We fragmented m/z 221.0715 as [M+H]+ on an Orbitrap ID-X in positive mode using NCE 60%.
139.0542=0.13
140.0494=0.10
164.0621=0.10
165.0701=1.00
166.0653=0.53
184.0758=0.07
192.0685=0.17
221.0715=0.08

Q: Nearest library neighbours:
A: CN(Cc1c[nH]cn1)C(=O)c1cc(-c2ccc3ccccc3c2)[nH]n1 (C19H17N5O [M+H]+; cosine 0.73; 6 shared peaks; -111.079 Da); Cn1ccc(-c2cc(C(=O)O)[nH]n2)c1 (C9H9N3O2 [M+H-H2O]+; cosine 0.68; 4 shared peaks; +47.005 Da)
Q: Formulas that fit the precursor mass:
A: C8H13ClF4 (+0.1 ppm), C14H8N2O (+2.5 ppm), C11H9FN2O2 (-2.6 ppm); 5 CHNOPSFCl formulas within 5 ppm
Q: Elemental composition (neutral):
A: C14H8N2O
Q: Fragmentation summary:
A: 192.0685 C13H8N2+
Q: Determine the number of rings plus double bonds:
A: 12
Q: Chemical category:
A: Benzenoids / Anthracenes
Q: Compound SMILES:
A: O=C1c2ccccc2-c2n[nH]c3cccc1c23
Q: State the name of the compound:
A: pyrazolanthrone
